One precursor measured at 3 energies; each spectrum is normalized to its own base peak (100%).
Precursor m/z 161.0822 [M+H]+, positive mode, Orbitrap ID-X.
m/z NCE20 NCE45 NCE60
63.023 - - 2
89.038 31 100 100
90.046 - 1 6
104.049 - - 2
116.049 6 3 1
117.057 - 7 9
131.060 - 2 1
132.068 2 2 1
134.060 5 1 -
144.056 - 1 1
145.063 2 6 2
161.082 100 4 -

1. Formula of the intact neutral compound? C8H8N4
2. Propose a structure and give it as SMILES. NNc1nncc2ccccc12
3. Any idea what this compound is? hydralazine
4. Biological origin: Achillea pseudopectinata, Achillea odorata
